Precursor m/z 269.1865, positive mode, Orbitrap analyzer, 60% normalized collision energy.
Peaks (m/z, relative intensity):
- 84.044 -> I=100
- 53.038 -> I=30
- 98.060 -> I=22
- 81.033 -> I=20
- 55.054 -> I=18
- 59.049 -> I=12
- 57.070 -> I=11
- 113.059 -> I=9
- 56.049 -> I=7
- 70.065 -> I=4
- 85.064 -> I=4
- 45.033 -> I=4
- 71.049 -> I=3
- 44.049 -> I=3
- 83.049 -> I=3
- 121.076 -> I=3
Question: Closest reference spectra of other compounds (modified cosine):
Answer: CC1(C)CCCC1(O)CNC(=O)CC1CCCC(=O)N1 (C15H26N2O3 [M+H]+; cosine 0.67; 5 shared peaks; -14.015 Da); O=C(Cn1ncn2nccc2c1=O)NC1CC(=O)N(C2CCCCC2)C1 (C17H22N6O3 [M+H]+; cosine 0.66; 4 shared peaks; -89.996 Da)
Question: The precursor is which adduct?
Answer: [M+H]+
Question: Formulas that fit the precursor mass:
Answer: C7H24N8OS (-0.6 ppm), C14H24N2O3 (+2.0 ppm), C11H25FN2O4 (-2.3 ppm), C12H26F2N2S (+2.8 ppm)
Question: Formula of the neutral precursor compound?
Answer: C14H24N2O3
Question: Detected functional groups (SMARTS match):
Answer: amide, lactam, methoxy
Question: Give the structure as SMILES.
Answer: COCC1(C(=O)NC2CC(=O)N(C(C)(C)C)C2)CC1
